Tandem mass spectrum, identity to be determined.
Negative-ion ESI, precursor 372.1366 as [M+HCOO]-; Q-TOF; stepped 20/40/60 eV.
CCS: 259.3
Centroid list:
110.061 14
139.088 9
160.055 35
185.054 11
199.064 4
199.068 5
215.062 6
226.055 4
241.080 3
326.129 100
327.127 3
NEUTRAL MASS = 327.1383
FORMULA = C18H18FN3O2
RDBE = 11
NAME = N-{1-[4-(4-fluorophenyl)-1H-pyrrole-3-carbonyl]azetidin-3-yl}cyclopropanecarboxamide
SMILES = O=C(NC1CN(C(=O)c2c[nH]cc2-c2ccc(F)cc2)C1)C1CC1
